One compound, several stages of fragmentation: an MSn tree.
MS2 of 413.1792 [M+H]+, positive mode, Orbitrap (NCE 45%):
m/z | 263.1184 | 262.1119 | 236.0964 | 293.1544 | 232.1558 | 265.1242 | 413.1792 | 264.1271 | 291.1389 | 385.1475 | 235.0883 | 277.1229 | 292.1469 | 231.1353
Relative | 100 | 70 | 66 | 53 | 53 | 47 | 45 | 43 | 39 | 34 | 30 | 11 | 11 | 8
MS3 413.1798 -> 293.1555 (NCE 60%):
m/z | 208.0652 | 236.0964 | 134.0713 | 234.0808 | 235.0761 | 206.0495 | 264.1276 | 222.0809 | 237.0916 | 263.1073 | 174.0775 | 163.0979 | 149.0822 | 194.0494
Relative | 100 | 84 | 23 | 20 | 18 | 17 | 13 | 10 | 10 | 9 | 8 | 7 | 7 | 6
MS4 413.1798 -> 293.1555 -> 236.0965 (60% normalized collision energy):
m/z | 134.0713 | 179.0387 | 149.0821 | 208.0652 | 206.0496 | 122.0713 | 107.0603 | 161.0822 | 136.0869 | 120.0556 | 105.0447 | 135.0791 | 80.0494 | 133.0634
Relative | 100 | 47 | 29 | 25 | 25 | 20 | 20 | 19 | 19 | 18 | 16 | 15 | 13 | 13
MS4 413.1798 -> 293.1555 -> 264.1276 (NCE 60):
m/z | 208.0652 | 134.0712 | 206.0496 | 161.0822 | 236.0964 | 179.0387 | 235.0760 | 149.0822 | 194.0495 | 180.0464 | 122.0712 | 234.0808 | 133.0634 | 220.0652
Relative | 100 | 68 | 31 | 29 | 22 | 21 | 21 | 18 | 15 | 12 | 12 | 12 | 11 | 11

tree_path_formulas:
C17H29N6O2S2+ -(C4H8O2S)-> C13H21N6S+ -(C3H7N)-> C10H14N5S+
C17H29N6O2S2+ -(C4H8O2S)-> C13H21N6S+ -(CH3N)-> C12H18N5S+
Q: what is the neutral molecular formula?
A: C17H28N6O2S2
Q: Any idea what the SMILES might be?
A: CCCCS(=O)(=O)N1CCc2c(c(-c3nnc(SCC)n3CC)nn2C)C1
